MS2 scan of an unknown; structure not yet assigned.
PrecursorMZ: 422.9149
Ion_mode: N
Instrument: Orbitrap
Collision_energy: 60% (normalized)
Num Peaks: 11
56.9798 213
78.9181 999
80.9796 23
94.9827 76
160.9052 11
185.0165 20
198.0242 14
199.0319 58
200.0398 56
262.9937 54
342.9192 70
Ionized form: [M-H]-. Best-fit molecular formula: C12H13BrN2O4S3. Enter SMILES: CN(c1cccc(NS(=O)(=O)c2ccc(Br)s2)c1)S(C)(=O)=O. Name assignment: 5-bromo-N-{3-[methyl(methylsulfonyl)amino]phenyl}-2-thiophenesulfonamide.
